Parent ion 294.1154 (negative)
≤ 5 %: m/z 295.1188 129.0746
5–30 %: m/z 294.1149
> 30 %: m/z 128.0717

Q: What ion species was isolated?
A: [M-H]-
Q: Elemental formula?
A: C15H18FNO4
Q: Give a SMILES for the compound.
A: COc1ccc(CC(=O)NC2(C(=O)O)CCCC2)cc1F
Q: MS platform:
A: Bruker timsTOF Pro 2
Q: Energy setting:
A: 20 eV
Q: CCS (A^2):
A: 174.9
